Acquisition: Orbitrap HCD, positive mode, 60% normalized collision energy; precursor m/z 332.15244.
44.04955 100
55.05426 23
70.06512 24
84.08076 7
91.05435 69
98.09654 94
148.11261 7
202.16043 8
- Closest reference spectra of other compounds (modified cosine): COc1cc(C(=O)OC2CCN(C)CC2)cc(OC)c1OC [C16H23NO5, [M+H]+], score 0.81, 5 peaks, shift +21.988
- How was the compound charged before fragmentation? [M+H]+
- Calc. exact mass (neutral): 331.1451
- Candidate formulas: C18H22ClN3O (+0.1 ppm), C17H22N3O2P (+0.6 ppm), C16H18FN5O2 (+2.1 ppm), C12H26FNO6S (-4.0 ppm); 21 CHNOPSFCl formulas within 5 ppm
- MolecularFormula: C18H22ClN3O
- Give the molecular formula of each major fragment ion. 148.11261 C10H14N+, 98.09654 C6H12N+, 91.05435 C7H7+, 84.08076 C5H10N+, 70.06512 C4H8N+, 55.05426 C4H7+, 44.04955 C2H6N+
- Does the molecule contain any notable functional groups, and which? tertiary amine, benzene ring, piperidine, pyrimidine, aryl chloride
- In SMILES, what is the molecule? Clc1cnc(OC2CCN(CCCc3ccccc3)CC2)nc1
